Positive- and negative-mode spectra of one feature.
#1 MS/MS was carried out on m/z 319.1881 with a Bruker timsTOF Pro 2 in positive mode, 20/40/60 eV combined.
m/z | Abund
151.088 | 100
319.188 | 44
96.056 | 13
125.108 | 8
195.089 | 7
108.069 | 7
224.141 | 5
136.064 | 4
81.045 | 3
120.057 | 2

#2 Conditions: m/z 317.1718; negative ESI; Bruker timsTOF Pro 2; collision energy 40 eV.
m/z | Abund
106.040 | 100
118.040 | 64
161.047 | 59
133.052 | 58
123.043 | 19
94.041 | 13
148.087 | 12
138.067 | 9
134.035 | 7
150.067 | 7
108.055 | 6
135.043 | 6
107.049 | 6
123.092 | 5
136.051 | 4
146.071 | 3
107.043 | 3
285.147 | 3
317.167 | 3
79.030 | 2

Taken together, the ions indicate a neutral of 318.1808 from 319.1881 as [M+H]+; 318.1791 from 317.1718 as [M-H]-.
FORMULA	C15H22N6O2
FRAGMENTS	from the [M+H]+ precursor, 195.089 C8H11N4O2+; 151.088 C8H11N2O+; 125.108 C7H13N2+; 108.069 C6H8N2+; 96.056 C4H6N3+
SMILES	n1c(C(C)C)cc(C(=O)N2CC(OC)CC2c2ncn[nH]2)n1C
